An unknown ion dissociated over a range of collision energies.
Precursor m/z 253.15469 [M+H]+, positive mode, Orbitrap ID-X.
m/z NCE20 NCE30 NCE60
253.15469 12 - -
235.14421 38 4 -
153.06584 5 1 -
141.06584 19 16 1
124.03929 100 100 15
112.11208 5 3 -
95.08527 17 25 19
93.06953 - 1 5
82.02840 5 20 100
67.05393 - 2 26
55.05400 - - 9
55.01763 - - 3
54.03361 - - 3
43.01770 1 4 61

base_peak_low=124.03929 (C6H6NO2+); base_peak_high=82.02840 (C4H4NO+)
Which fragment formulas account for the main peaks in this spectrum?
235.14421 C13H19N2O2+, 141.06584 C6H9N2O2+, 124.03929 C6H6NO2+, 95.08527 C7H11+, 82.02840 C4H4NO+, 67.05393 C5H7+, 43.01770 C2H3O+
Elemental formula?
C13H20N2O3
Write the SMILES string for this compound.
Cc1noc(C)c1C(=O)NCC1(CO)CCCC1
